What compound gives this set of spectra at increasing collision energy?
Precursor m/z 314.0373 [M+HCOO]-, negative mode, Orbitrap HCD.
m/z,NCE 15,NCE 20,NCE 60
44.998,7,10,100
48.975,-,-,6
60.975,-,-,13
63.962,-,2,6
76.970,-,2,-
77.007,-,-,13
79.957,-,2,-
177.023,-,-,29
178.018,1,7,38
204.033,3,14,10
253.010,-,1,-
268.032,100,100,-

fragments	268.032 C11H11ClN3OS-, 204.033 C10H7ClN3-, 178.018 C8H5ClN3-, 177.023 C9H6ClN2-, 77.007 C2H5OS-, 60.975 CHOS-
formula	C11H12ClN3OS
smiles	C[S+]([O-])CCNc1ccc2cc(Cl)cnc2n1
